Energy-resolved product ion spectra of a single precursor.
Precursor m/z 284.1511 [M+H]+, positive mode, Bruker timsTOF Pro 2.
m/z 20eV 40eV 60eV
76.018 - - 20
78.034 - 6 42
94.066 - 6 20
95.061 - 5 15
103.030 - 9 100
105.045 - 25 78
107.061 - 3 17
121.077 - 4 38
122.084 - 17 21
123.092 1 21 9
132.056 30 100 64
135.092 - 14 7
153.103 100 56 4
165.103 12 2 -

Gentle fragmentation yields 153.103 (C8H13N2O+) as the main ion, while stronger fragmentation makes 103.030 (C6H3N2+) the main ion.
Based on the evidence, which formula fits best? C15H17N5O
Assigned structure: Cn1nccc1C1OCCC1CNc1ncccc1C#N
